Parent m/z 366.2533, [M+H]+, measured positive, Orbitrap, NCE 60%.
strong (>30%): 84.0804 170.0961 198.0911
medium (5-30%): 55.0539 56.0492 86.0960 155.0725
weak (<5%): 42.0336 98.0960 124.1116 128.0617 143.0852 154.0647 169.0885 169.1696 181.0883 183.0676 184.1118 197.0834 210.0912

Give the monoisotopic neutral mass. 365.2467. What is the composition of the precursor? C23H32N3O+. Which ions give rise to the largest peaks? 198.0911 C13H12NO+; 183.0676 C12H9NO+; 170.0961 C12H12N+; 155.0725 C11H9N+; 86.0960 C5H12N+; 84.0804 C5H10N+; 56.0492 C3H6N+; 55.0539 C4H7+. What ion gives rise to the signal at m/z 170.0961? C12H12N+. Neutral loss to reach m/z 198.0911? C10H20N2. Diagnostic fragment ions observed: 84.0804 = tetrahydropyridinium (piperidine type). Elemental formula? C23H31N3O. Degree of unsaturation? 10. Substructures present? amide; tertiary amine; benzene ring; piperidine. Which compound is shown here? 1-{[1,4'-BIPIPERIDIN]-1'-YL}-2-[1-(4-METHYLPHENYL)-1H-PYRROL-2-YL]ETHAN-1-ONE. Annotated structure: c1ccn(-c2ccc(C)cc2)c1CC(=O)N1CCC(N2CCCCC2)CC1.
